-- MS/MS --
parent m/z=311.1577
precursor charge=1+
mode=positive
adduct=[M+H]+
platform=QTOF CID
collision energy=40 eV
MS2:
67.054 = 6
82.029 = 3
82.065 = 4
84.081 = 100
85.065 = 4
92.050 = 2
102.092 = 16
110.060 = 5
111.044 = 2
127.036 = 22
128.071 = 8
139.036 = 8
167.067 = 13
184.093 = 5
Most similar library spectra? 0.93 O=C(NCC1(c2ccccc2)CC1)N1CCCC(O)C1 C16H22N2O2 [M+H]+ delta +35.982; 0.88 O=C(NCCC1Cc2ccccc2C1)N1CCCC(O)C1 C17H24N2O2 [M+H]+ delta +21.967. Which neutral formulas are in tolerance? C19H22N2S (+0.2 ppm), C14H25F2O3P (-1.7 ppm), C16H20F2N2O2 (+3.7 ppm), C21H23Cl (+5.1 ppm); 29 CHNOPSFCl formulas within 10 ppm. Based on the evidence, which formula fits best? C16H20F2N2O2. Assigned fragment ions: 167.067 C10H9F2+, 139.036 C8H5F2+, 128.071 C6H10NO2+, 127.036 C7H5F2+, 110.060 C6H8NO+, 102.092 C5H12NO+, 84.081 C5H10N+, 67.054 C5H7+. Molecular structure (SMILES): O=C(NCC1(c2ccc(F)cc2F)CC1)N1CCCC(O)C1. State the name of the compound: N-{[1-(2,4-difluorophenyl)cyclopropyl]methyl}-3-hydroxypiperidine-1-carboxamide.
